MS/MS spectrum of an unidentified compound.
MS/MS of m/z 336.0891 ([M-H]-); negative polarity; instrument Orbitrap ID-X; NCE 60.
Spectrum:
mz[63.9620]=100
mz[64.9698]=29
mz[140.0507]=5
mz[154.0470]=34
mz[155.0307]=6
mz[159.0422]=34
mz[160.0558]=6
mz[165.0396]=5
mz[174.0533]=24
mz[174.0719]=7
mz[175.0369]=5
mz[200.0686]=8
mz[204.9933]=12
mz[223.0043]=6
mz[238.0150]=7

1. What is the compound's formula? C14H18F3NO3S
2. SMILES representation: C1CCC(NS(=O)(=O)c2ccc(C(F)(F)F)cc2C)CCO1
